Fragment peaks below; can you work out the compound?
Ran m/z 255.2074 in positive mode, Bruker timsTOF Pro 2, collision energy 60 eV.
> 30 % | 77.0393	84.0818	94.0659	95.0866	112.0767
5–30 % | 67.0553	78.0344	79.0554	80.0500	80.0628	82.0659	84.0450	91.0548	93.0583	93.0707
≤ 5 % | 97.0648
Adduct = [M+H]+
Formula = C14H26N2O2
Smiles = COC1(C)CC(NC(=O)C2CCNCC2)C1(C)C
